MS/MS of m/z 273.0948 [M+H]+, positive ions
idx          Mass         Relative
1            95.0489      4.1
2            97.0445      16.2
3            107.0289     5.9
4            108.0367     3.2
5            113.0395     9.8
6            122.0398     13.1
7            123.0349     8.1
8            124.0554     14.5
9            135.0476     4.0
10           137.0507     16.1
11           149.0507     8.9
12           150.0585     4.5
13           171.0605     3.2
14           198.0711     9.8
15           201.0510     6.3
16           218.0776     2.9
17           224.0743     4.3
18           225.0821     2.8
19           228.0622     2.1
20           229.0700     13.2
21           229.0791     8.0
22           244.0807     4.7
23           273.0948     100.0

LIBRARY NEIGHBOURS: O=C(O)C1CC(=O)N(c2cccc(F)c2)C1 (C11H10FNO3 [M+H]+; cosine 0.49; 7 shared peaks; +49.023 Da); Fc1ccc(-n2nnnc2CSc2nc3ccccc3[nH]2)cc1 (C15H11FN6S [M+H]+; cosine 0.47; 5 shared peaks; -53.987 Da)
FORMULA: C14H10F2N4
PRECURSOR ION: C14H11F2N4+
FRAGMENTS: 97.0445 C6H6F+
GROUPS: benzene ring; aryl fluoride
SMILES: Nc1c(-c2ccc(F)cc2)nnn1-c1ccccc1F
INSTRUMENT: Orbitrap ID-X
COLLISION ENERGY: stepped or merged NCE 20/45/60
